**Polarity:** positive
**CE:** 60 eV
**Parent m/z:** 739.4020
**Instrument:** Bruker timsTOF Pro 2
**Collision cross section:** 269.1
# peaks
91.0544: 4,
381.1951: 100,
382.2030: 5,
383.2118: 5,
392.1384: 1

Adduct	[2M+Na]+
Formula	C21H27FN2O2
Fragments	381.1951 C21H27FN2NaO2+, 91.0544 C7H7+
Smiles	CCCC1CC1C(=O)N1CC2C(C1)C2NC(=O)CCc1ccccc1F
